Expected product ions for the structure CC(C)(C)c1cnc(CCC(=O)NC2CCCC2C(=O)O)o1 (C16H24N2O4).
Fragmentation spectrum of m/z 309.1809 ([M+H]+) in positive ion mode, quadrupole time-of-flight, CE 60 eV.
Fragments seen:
- 98.097,100
- 79.054,54
- 81.070,52
- 134.097,23
- 77.039,17
- 95.049,17
- 96.081,16
- 100.039,15
- 67.055,10
- 106.066,10
- 91.054,9
- 94.066,8
- 72.044,7
- 120.081,6
- 124.077,4
- 93.071,4
- 65.039,4
- 179.119,4
- 110.097,4
- 82.065,4
Collision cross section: 181.7
